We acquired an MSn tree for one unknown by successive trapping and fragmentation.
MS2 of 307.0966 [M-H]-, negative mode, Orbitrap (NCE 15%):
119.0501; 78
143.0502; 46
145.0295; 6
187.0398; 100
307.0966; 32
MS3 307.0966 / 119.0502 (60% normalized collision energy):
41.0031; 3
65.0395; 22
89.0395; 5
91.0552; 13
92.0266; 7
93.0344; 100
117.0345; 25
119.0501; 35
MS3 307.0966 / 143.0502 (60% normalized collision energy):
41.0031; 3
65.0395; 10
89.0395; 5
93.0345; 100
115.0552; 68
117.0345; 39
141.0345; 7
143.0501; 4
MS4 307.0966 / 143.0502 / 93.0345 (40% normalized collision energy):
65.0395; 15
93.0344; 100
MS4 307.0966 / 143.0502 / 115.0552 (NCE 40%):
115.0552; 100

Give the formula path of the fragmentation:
C19H15O4-, minus C11H8O3 gives C8H7O-
C19H15O4-, minus C9H8O3 gives C10H7O-, minus C4H2 gives C6H5O-
C19H15O4-, minus C9H8O3 gives C10H7O-, minus CO gives C9H7-
Formula	C19H16O4
Class	Linear diarylheptanoids
Smiles	O=C(C=Cc1ccc(O)cc1)CC(=O)C=Cc1ccc(O)cc1
Name	Bisdemethoxycurcumin
